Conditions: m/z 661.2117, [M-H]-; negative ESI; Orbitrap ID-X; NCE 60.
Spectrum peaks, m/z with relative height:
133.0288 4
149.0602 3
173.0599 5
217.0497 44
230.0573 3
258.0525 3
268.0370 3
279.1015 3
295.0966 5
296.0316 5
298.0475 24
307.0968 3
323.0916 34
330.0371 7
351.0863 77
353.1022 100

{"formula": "C32H38O15", "smiles": "C1(O)C(C)OC(Oc2c(-c3ccc(O)cc3)oc3c(CC=C(C)C)c(OC4OC(CO)C(O)C(O)C4O)cc(O)c3c2=O)C(O)C1O", "name": "Epimedoside A"}
